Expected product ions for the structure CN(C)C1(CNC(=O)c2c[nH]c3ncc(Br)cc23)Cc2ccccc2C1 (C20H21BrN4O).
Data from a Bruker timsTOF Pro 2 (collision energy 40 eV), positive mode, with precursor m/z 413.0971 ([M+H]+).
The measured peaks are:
strong [30-100%]: 129.070, 222.951 | medium [5-30%]: 128.063 | weak [0-5%]: 127.055, 146.097
